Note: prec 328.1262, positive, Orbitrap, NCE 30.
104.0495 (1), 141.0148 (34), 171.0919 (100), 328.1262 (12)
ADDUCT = [M+H]+
NEUTRAL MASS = 327.1183
CANDIDATE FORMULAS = C18H15F2N3O (+1.8 ppm), C8H13F4N9O (+3.1 ppm), C17H20ClF2NO (-3.7 ppm); 27 CHNOPSFCl formulas within 5 ppm
FORMULA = C18H15F2N3O
FRAGMENTS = 171.0919 C11H11N2+; 141.0148 C7H3F2O+
SMILES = O=C(NCCc1cnn(-c2ccccc2)c1)c1cccc(F)c1F
NAME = 2,3-difluoro-N-[2-(1-phenyl-1H-pyrazol-4-yl)ethyl]benzamide
